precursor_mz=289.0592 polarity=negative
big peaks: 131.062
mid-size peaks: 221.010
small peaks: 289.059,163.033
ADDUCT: [M-H]-
FORMULA: C13H14N4S2
FRAGMENTS: 221.010 C9H7N3S2-
SMILES: Cc1ccc(Nc2nnc(SCCCC#N)s2)cc1
INSTRUMENT: Bruker timsTOF Pro 2
COLLISION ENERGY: 20 eV
CCS: 172.0
